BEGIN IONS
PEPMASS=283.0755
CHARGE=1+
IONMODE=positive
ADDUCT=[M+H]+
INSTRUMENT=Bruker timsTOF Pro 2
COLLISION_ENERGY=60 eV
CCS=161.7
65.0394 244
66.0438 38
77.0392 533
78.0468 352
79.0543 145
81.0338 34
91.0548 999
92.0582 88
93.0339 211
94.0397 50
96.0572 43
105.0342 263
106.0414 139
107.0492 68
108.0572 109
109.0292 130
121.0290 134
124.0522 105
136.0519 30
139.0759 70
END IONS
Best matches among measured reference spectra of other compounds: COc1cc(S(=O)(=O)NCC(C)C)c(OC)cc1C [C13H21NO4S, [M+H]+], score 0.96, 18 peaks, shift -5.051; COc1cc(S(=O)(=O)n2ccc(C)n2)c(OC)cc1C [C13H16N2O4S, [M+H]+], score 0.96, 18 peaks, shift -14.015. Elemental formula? C12H14N2O4S. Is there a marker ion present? 77.0392 = phenyl. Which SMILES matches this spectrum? COc1cc(S(=O)(=O)n2ccnc2)c(OC)cc1C.
